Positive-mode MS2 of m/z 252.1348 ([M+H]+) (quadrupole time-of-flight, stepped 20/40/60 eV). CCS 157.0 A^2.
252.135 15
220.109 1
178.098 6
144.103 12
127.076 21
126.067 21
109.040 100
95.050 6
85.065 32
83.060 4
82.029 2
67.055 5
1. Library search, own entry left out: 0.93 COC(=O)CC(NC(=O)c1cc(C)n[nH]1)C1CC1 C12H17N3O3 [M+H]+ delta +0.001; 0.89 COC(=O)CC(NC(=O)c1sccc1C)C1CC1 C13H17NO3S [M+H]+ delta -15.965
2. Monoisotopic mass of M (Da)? 251.1270
3. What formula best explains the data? C12H17N3O3
4. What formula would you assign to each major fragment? 127.076 C7H11O2+; 109.040 C5H5N2O+; 85.065 C5H9O+
5. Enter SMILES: c1n[nH]c(C)c1C(=O)NC(CC(=O)OC)C1CC1
